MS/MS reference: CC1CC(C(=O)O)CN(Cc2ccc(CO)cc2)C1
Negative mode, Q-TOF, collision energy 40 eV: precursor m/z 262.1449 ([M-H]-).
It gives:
strong (above 30% of base peak): 107.0505 [C7H7O-] 118.0664 [C8H8N-] | medium (5-30%): 90.0474 [C7H6-] 104.0494 [C7H6N-] 116.0505 [C8H6N-] 117.0705 [C9H9-] 130.0655 [C9H8N-] 146.0635 [C9H8NO-] 186.1293 [C13H16N-]
